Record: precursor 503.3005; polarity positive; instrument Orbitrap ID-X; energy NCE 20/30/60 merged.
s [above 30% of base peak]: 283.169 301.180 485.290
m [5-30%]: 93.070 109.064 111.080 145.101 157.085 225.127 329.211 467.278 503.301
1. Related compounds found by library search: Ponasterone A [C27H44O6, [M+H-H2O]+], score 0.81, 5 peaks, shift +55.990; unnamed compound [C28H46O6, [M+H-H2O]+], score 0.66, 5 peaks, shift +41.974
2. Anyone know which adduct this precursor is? [M+H-H2O]+
3. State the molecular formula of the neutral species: C29H44O8
4. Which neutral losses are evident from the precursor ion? H2O (water) to 485.290
5. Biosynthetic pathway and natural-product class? Terpenoids > Steroids > Ecdysteroids
6. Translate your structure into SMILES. CC1OC(=O)C(C)C1CC(O)C(C)(O)C1CCC2(O)C3=CC(=O)C4CC(O)C(O)CC4(C)C3CCC12C
7. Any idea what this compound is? Cyasterone
